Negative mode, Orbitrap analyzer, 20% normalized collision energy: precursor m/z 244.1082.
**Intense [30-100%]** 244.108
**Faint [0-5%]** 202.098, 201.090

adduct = [M-H]-
neutral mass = 245.1164
precursor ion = C13H14N3O2-
formula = C13H15N3O2
rdbe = 8
class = Anilides
groups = amide, lactam, benzene ring
smiles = CC(=O)Nc1ccc(C2=NNC(=O)CC2C)cc1
